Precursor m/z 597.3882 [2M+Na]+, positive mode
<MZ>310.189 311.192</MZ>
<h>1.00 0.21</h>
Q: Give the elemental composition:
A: C17H25N3O
Q: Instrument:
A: Bruker timsTOF Pro 2
Q: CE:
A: 20/40/60 eV combined
Q: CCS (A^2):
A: 245.0
